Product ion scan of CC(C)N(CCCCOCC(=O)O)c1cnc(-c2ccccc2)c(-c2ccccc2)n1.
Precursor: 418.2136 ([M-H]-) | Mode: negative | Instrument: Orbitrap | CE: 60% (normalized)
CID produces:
{"ions": [[72.9929, 9, "C2HO3-"], [75.0086, 100, "C2H3O3-"], [128.0506, 4], [129.0330, 2], [130.0409, 5], [156.0204, 3], [158.0470, 11], [167.0612, 3], [219.0920, 2, "C15H11N2-"], [230.0840, 4], [231.0920, 13, "C16H11N2-"], [245.1075, 4, "C17H13N2-"], [246.1029, 43, "C16H12N3-"], [260.1183, 4, "C17H14N3-"], [272.1187, 2, "C18H14N3-"], [288.1494, 51, "C19H18N3-"], [302.1647, 2, "C20H20N3-"]]}
